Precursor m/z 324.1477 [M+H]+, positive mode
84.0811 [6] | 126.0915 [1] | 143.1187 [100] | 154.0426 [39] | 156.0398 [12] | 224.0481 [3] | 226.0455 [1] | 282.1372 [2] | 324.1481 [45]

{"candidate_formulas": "C16H22ClN3O2 (+1.1 ppm), C12H23FN3O4P (-1.8 ppm), C17H17N5O2 (+6.8 ppm), C12H26N3O3PS (-8.7 ppm), C12H18ClN9 (+9.5 ppm); 35 CHNOPSFCl formulas within 10 ppm", "formula": "C16H22ClN3O2", "precursor_ion": "C16H23ClN3O2+", "fragments": "154.0426 C8H9ClN+, 143.1187 C7H15N2O+, 84.0811 C5H10N+", "smiles": "CC(=O)NC1CCCN(C(=O)CNc2cccc(C)c2Cl)C1", "instrument": "Bruker timsTOF Pro 2", "collision_energy": "20 eV", "ccs": "174.2"}
